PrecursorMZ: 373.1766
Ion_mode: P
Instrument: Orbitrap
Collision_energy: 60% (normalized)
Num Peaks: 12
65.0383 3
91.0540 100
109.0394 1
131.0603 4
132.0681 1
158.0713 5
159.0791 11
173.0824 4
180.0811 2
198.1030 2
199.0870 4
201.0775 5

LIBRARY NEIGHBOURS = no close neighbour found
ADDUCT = [M+H]+
CANDIDATE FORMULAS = C13H24N8O3S (+0.3 ppm), C21H20N6O (-1.4 ppm), C17H31ClF2O2S (-2.2 ppm); 38 CHNOPSFCl formulas within 5 ppm
FORMULA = C21H20N6O
FRAGMENTS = 159.0791 C9H9N3+, 158.0713 C9H8N3+, 91.0540 C7H7+
DIAGNOSTIC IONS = 91.0540 = benzyl/tropylium
RDBE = 15
SMILES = Cc1c(C(=O)NCc2ccc(-n3ccnc3)nc2)cnn1Cc1ccccc1
